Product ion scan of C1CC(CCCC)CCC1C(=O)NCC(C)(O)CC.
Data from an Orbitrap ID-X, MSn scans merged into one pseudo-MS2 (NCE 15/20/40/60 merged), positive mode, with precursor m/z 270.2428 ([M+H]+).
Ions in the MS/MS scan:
tall:
55.0542 [C4H7+] 83.0854 [C6H11+] 86.0963 [C5H12N+] 252.2323 [C16H30NO+]
medium:
57.0698 [C4H9+] 69.0697 [C5H9+] 97.1011 [C7H13+]
short:
41.0385 [C3H5+] 81.0697 [C6H9+] 139.1480 [C10H19+] 184.1696 [C11H22NO+] 270.2433 [C16H32NO2+]
